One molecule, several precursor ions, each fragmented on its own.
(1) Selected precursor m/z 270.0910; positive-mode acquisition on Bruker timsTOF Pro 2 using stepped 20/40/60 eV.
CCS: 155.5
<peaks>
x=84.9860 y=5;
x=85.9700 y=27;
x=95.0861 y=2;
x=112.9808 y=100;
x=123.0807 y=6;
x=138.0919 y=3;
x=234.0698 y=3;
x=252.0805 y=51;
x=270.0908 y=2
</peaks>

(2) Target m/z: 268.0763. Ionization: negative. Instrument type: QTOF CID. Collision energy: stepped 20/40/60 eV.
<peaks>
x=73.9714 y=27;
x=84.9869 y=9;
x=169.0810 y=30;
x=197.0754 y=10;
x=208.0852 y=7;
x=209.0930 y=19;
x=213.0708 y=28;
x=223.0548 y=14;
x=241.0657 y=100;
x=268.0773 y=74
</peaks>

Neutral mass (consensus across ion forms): 269.0837 from 270.0910 as [M+H]+; 269.0836 from 268.0763 as [M-H]-
Anyone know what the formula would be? C11H15N3O3S
Determine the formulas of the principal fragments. from the [M-H]- precursor, 241.0657 C10H13N2O3S-, 223.0548 C10H11N2O2S-, 84.9869 C2HN2S-
Top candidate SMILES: O=C(O)CCC1CCCCN1C(=O)c1cnsn1
Name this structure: 3-[1-(1,2,5-thiadiazole-3-carbonyl)piperidin-2-yl]propanoic acid
